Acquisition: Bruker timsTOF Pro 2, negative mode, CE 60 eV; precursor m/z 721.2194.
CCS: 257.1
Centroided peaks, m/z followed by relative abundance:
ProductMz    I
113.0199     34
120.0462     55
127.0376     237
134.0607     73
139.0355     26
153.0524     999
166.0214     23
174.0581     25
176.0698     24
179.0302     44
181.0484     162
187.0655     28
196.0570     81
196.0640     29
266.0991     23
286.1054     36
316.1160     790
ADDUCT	[2M-H]-
FORMULA	C19H17F2NO4
SMILES	C(NC(=O)C1CC1c1ccc(F)c(F)c1)c1ccc(OC)c(C(=O)O)c1
